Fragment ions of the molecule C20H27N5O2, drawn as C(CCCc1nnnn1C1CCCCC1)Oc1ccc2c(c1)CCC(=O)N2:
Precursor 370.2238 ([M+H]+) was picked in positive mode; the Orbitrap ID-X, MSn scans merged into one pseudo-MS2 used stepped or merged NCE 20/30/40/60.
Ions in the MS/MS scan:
low, ≤ 5 % at m/z 148.0755 [C9H10NO+]	98.0837	67.0540 [C5H7+]	174.0913 [C11H12NO+]	95.0490.
mid, 5–30 % at m/z 164.0704 [C9H10NO2+]	55.0290	176.0705 [C10H10NO2+]	218.1174 [C13H16NO2+]	55.0541 [C4H7+]	370.2237 [C20H28N5O2+]	82.0649	55.0177 [C3H3O+]	122.0598 [C7H8NO+]	91.0541 [C7H7+]	69.0445	118.0649 [C8H8N+]	202.0861 [C12H12NO2+].
high, > 30 % at m/z 125.0820 [C5H9N4+]	288.1454 [C14H18N5O2+].
